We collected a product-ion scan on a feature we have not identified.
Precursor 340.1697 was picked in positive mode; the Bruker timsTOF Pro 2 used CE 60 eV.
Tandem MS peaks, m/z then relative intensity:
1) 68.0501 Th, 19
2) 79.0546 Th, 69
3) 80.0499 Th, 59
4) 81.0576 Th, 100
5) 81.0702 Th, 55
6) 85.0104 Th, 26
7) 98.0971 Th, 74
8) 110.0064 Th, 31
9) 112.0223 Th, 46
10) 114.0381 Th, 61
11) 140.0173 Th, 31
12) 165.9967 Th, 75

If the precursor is [M+H]+, then M = 340.1697 - 1.0073 = 339.1624 Da.
Note: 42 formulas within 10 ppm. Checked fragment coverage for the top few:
C16H25N3O3S +2.2 ppm, 96%
C11H26ClN7OS +4.8 ppm, 86%
C10H26N7O2PS +5.3 ppm, 84%
C21H25NOS -9.6 ppm, 84%
The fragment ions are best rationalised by C16H25N3O3S (delta +2.2 ppm, RDBE 6).
Here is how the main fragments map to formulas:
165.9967 C7H4NO2S+, loss of C9H22N2O
114.0381 C5H8NS+, loss of C11H18N2O3
98.0971 C6H12N+, loss of C10H14N2O3S
81.0702 C6H9+, loss of C10H17N3O3S
81.0576 C5H7N+, loss of C11H19N2O3S
80.0499 C5H6N+, loss of C11H20N2O3S
79.0546 C6H7+, loss of C10H19N3O3S
Fragment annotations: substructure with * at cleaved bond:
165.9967 *C(=O)Nc1cc(C(*)=O)sc1C
114.0381 *Nc1cc(*)sc1C
98.0971 *CCC1(CN*)CC1
81.0702 *CCC1(C*)CC1
The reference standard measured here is N-ethyl-4-[({[1-(2-methoxyethyl)cyclopropyl]methyl}carbamoyl)amino]-5-methylthiophene-2-carboxamide, C16H25N3O3S, CCNC(=O)c1cc(NC(=O)NCC2(CCOC)CC2)c(C)s1.
